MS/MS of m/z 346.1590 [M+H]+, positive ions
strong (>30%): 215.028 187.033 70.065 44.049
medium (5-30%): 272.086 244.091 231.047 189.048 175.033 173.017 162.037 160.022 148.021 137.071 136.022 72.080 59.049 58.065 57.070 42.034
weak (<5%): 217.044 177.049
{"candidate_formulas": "C26H19N (-0.1 ppm), C16H17F2N7 (+1.1 ppm), C18H23N3O2S (+1.8 ppm), C17H25ClFNO3 (+3.0 ppm); 28 CHNOPSFCl formulas within 5 ppm", "formula": "C18H23N3O2S", "fragments": "215.028 C11H7N2OS+; 187.033 C10H7N2S+; 175.033 C9H7N2S+; 160.022 C9H6NS+; 137.071 C7H9N2O+; 72.080 C4H10N+; 70.065 C4H8N+; 44.049 C2H6N+", "diagnostic_ions": "57.070 = butyl cation", "groups": "ketone; benzene ring; thiazole", "smiles": "CCCCOCCCN1CC(=O)C(c2nc3ccccc3s2)=C1N", "name": "(Chimeric precursor selection)", "instrument": "Orbitrap ID-X", "collision_energy": "NCE 60"}
